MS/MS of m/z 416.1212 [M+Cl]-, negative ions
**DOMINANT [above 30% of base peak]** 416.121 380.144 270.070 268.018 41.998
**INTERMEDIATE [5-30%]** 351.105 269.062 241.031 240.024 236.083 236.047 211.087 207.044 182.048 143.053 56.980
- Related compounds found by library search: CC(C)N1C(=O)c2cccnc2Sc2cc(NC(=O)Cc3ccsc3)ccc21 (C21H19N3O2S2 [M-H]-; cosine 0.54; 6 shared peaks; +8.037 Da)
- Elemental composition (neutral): C21H23N3O2S
- Major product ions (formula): 380.144 C21H22N3O2S-; 270.070 C14H12N3OS-; 268.018 C13H6N3O2S-; 211.087 C13H11N2O-; 41.998 CNO-
- Detected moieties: amide, lactam, benzene ring, pyridine
- Chemical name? N-(6-ETHYL-5-OXO-5,6-DIHYDROPYRIDO[2,3-B][1,5]BENZOTHIAZEPIN-9-YL)CYCLOHEXANECARBOXAMIDE
- Output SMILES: CCN1C(=O)c2cccnc2Sc2cc(NC(=O)C3CCCCC3)ccc21
- Instrument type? Orbitrap ID-X, MSn scans merged into one pseudo-MS2
- Which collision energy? merged NCE 15/20/40/60
